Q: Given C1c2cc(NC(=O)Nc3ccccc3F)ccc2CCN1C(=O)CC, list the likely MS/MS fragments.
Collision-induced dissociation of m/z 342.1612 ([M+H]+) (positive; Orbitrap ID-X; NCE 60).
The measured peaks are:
big peaks: 112.055 [C6H7FN+] 120.080 [C8H10N+] 146.060 [C9H8NO+] 175.087 [C10H11N2O+]. mid-size peaks: 57.033 [C3H5O+] 92.049 [C6H6N+] 132.081 [C9H10N+] 231.113 [C13H15N2O2+].
